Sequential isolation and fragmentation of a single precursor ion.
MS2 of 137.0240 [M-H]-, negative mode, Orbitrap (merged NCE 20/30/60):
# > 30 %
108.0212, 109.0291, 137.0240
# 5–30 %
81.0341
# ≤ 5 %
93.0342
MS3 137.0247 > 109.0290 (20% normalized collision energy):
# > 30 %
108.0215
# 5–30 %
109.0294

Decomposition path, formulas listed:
C7H5O3- -(CO)-> C6H5O2-
Formula	C7H6O3
Class	Organooxygen compounds / Carbonyl compounds
Name	2,5-Dihydroxybenzaldehyde
Smiles	O=Cc1cc(O)ccc1O
